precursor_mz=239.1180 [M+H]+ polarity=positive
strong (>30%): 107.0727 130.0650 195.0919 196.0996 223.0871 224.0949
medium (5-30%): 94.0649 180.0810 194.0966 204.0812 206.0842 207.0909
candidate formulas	C15H14N2O (+0.5 ppm), C7H16ClFN6 (-0.7 ppm), C7H18N4O3S (+3.2 ppm), C12H15FN2O2 (-4.3 ppm)
formula	C15H14N2O
fragments	224.0949 C14H12N2O+, 223.0871 C14H11N2O+, 207.0909 C14H11N2+, 206.0842 C14H10N2+, 196.0996 C13H12N2+, 195.0919 C13H11N2+, 130.0650 C9H8N+, 107.0727 C7H9N+
rdbe	10
class	Indolines
smiles	[nH]1c(C)cc(C)c1C=C1C(=O)Nc2ccccc21
name	Semaxanib
instrument	Orbitrap ID-X
collision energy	NCE 60
